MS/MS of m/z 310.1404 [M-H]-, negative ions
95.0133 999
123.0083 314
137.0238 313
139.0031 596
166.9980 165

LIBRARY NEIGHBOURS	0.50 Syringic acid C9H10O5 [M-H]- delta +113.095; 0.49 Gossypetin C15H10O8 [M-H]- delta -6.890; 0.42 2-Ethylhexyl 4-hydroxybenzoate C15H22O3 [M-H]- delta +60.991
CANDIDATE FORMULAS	C17H26ClNS (+0.7 ppm), C12H23F2N3O2S (-0.7 ppm), C14H21N3O5 (-1.4 ppm), C14H24ClF2NO2 (+4.2 ppm); 12 CHNOPSFCl formulas within 5 ppm
FORMULA	C14H21N3O5
NP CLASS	Shikimates and Phenylpropanoids; Phenolic acids (C6-C1); Simple phenolic acids
SMILES	COc1cc(C(=O)OCCCCN=C(N)N)cc(OC)c1O
NAME	Leonurine
REPORTED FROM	Leonurus sibiricus
INSTRUMENT	Orbitrap ID-X
COLLISION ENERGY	NCE 60
